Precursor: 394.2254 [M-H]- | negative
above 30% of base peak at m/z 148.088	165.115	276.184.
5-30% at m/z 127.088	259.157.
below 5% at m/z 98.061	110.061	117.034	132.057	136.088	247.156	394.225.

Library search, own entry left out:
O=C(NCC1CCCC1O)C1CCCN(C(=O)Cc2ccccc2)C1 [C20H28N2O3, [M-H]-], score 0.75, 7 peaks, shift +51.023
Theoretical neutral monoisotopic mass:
395.2321
Candidate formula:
C22H29N5O2
Fragmentation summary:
276.184 C14H22N5O-; 259.157 C14H19N4O-; 165.115 C8H13N4-; 148.088 C8H10N3-; 127.088 C6H11N2O-
What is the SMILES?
Cc1nc(C2CCCCN2C(=O)C2CCCN(C(=O)Cc3ccccc3)C2)n[nH]1
Instrument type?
Bruker timsTOF Pro 2
Which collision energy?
40 eV
CCS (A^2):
196.8
